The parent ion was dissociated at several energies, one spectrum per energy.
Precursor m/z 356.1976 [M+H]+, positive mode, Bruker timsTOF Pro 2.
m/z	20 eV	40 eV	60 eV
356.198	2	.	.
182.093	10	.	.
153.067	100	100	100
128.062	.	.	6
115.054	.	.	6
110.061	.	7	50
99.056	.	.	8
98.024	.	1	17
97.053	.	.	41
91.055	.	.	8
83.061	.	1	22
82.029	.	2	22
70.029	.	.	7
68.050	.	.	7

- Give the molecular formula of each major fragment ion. 182.093 C8H12N3O2+; 153.067 C7H9N2O2+; 110.061 C6H8NO+; 97.053 C5H7NO+; 83.061 C4H7N2+; 82.029 C4H4NO+
- Candidate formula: C20H25N3O3
- Molecular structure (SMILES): c1ccc(C2N(C(=O)NCCc3cc(C)no3)CC23CCOCC3)cc1
